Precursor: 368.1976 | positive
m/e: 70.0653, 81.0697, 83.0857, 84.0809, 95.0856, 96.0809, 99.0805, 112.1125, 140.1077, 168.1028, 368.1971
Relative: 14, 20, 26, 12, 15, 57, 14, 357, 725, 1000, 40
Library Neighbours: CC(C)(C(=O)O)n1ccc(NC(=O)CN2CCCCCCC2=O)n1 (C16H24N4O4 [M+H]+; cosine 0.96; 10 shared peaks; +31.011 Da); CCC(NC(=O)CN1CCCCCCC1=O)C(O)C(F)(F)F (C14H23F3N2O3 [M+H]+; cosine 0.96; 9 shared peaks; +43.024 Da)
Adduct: [M+H]+
Formula: C21H25N3O3
Name: 2-(2-oxoazocan-1-yl)-N-{3-[(pyridin-2-yl)methoxy]phenyl}acetamide
Smiles: c1c(NC(=O)CN2CCCCCCC2=O)cccc1OCc1ccccn1
Instrument: Bruker timsTOF Pro 2
Collision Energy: 20/40/60 eV combined
Ccs: 187.4
